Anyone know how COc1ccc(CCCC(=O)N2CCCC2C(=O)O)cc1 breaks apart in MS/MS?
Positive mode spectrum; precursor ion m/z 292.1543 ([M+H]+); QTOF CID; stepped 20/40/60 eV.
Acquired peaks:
# >30%
116.0709 [C5H10NO2+],121.0659 [C8H9O+],177.0919 [C11H13O2+]
# 5-30%
70.0666 [C4H8N+],91.0551 [C7H7+],105.0708 [C8H9+],135.0813 [C9H11O+],144.0589 [C10H8O+],149.0968 [C10H13O+],159.0810 [C11H11O+],292.1545 [C16H22NO4+]
# <5%
77.0398 [C6H5+],103.0555 [C8H7+],115.0555 [C9H7+],127.0549 [C10H7+]
CCS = 161.8
